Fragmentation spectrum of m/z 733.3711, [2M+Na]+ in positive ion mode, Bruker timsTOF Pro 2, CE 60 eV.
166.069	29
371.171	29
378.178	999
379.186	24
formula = C20H25N3O3
